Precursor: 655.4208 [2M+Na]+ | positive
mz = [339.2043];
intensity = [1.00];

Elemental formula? C19H28N2O2. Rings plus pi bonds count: 7. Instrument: Bruker timsTOF Pro 2. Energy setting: 20 eV. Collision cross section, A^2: 257.0.
